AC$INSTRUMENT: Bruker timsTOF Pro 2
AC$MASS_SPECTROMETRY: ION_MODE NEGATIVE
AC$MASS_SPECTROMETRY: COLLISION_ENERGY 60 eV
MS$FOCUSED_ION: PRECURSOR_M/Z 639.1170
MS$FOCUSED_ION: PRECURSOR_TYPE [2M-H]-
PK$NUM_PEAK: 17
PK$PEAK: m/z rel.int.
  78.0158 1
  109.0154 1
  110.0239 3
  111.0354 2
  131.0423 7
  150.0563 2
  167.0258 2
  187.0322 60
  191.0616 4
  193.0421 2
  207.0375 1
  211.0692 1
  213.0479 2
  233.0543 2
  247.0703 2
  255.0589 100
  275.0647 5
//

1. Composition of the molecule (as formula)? C12H11F3N2O5
2. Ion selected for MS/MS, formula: C24H21F6N4O10-
3. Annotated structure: O=C(O)c1ccc(C(=O)NC2CCN(CC(F)(F)F)C2=O)o1
4. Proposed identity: 5-{[2-oxo-1-(2,2,2-trifluoroethyl)pyrrolidin-3-yl]carbamoyl}furan-2-carboxylic acid
